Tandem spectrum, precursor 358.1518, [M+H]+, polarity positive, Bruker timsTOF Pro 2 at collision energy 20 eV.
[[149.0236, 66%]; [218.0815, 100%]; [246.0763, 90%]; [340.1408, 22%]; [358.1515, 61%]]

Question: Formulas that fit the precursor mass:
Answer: C20H18F3N3 (-2.1 ppm), C17H19N5O4 (+2.3 ppm), C12H28ClN5OS2 (+6.0 ppm), C12H25F2N5OS2 (-6.5 ppm), C10H24N5O7P (+8.9 ppm); 64 CHNOPSFCl formulas within 10 ppm
Question: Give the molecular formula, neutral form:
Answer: C17H19N5O4
Question: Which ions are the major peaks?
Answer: 246.0763 C13H12NO4+, 218.0815 C12H12NO3+, 149.0236 C8H5O3+
Question: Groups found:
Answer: amide, benzene ring, pyrrolidine
Question: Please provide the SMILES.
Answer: Cn1cnnc1CNC(=O)C1CCCN1C(=O)c1ccc2c(c1)OCO2
Question: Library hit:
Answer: 1-(1,3-dioxaindane-5-carbonyl)-N-[(4-methyl-4H-1,2,4-triazol-3-yl)methyl]pyrrolidine-2-carboxamide
